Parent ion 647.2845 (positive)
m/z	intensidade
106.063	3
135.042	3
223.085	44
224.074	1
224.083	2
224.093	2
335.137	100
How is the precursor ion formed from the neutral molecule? [2M+Na]+
Deduce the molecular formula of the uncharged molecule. C18H20N2O3
Major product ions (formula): 335.137 C18H20N2NaO3+, 223.085 C14H11N2O+, 135.042 C6H8NaO2+
Elucidated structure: CC(NC(=O)c1ccc(Cn2cccc2)cc1)(C(=O)O)C1CC1
Best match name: 2-cyclopropyl-2-({4-[(1H-pyrrol-1-yl)methyl]phenyl}formamido)propanoic acid
Instrument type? Bruker timsTOF Pro 2
CE: stepped 20/40/60 eV
CCS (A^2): 259.7
